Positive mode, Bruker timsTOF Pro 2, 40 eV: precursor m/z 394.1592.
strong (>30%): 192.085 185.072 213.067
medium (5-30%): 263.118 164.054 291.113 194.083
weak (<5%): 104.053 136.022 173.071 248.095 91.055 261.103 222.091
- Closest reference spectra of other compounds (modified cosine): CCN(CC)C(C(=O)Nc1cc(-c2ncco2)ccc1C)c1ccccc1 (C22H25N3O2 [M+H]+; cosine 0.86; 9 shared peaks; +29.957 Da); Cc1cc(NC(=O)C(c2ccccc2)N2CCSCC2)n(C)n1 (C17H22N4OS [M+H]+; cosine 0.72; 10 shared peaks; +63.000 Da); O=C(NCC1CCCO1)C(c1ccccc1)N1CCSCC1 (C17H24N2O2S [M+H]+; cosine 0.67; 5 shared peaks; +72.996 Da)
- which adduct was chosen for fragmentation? [M+H]+
- Formulas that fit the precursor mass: C17H26F2NO5P (+0.7 ppm), C12H28ClN3O9 (+1.3 ppm), C22H23N3O2S (+2.1 ppm), C12H26F3N5O2S2 (+10.0 ppm); 118 CHNOPSFCl formulas within 10 ppm
- What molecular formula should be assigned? C22H23N3O2S
- Precursor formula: C22H24N3O2S+
- Report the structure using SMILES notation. Cc1ccc(-c2ncco2)cc1NC(=O)C(c1ccccc1)N1CCSCC1
- Which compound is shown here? N-[2-methyl-5-(1,3-oxazol-2-yl)phenyl]-2-phenyl-2-(thiomorpholin-4-yl)acetamide
